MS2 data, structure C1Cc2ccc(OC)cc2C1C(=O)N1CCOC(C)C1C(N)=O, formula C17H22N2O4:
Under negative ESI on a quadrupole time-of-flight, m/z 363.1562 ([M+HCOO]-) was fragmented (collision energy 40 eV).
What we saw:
{169.0617, 100}
{113.0715, 20}
{143.0816, 19}
{147.0845, 7}
